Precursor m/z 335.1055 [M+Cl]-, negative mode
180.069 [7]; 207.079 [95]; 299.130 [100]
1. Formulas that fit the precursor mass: C9H22FN4O4P (-0.6 ppm), C12H21N4O3P (+3.2 ppm), C19H16N4 (-4.7 ppm); 19 CHNOPSFCl formulas within 5 ppm
2. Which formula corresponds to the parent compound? C19H16N4
3. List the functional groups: aniline nitrogen, benzene ring, pyridine, imidazole
4. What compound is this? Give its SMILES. c1cncc(CNc2cccc(-c3nc4ccccc4[nH]3)c2)c1
5. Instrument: Orbitrap ID-X
6. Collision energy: NCE 15/20/60 merged
